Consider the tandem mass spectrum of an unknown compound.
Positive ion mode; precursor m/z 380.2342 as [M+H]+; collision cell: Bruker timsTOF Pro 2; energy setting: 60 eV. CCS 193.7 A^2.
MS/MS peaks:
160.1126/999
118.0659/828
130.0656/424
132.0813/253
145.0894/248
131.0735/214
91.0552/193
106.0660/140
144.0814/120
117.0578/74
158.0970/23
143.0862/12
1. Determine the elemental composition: C23H29N3O2
2. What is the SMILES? CCNC(=O)c1ccc(CNC(=O)CCN2c3ccccc3CCC2C)cc1
